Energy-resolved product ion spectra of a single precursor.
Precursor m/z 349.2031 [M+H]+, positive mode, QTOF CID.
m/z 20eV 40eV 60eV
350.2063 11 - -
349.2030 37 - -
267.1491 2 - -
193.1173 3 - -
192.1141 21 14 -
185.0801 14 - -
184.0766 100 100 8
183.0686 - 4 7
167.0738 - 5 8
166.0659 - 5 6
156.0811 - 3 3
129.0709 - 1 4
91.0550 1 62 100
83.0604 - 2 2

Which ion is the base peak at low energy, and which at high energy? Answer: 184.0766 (C12H10NO+) and 91.0550 (C7H7+), respectively.
1. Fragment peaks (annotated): 192.1141 C10H14N3O+; 184.0766 C12H10NO+; 91.0550 C7H7+
2. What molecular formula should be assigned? C21H24N4O
3. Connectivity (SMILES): Cc1cnn(C2CCCN(C(=O)c3cccn3Cc3ccccc3)C2)c1
4. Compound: 1-(1-benzyl-1H-pyrrole-2-carbonyl)-3-(4-methyl-1H-pyrazol-1-yl)piperidine
